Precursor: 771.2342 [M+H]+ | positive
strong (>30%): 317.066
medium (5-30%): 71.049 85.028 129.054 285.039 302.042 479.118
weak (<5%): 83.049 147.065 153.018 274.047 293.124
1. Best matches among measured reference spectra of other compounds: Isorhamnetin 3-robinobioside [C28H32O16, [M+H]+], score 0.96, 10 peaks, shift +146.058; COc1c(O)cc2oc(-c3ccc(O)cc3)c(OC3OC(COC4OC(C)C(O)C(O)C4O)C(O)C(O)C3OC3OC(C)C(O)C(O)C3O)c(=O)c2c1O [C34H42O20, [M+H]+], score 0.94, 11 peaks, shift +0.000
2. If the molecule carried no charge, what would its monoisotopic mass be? 770.2269
3. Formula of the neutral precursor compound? C34H42O20
4. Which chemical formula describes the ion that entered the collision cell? C34H43O20+
5. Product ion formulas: 479.118 C22H23O12+, 317.066 C16H13O7+, 302.042 C15H10O7+, 285.039 C15H9O6+, 147.065 C6H11O4+, 129.054 C6H9O3+, 85.028 C4H5O2+, 71.049 C4H7O+
6. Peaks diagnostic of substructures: 153.018 = flavonoid A-ring RDA ion (1,3A+)
7. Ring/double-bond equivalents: 14
8. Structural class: Flavonoid glycosides
9. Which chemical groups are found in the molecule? phenol; alcohol; methoxy; glycoside; benzene ring
10. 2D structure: COc1cc(-c2oc3cc(O)cc(O)c3c(=O)c2OC2OC(COC3OC(C)C(O)C(O)C3O)C(O)C(O)C2OC2OC(C)C(O)C(O)C2O)ccc1O
11. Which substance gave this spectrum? Typhaneoside
12. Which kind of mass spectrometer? Orbitrap ID-X
13. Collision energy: NCE 15/20/60 merged
